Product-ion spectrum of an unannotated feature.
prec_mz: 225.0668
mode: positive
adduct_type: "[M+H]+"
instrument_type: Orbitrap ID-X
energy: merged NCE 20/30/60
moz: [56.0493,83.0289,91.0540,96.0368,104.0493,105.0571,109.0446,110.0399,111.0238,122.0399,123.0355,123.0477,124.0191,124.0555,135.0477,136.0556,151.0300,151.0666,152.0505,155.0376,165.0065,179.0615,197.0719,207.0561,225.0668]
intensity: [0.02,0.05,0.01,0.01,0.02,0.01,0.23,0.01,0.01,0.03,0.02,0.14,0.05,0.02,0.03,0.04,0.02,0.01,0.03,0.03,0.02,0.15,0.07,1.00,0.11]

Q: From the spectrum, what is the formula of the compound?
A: C10H9FN2O3
Q: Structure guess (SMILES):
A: c1cc(N2CCNC2=O)cc(C(=O)O)c1F
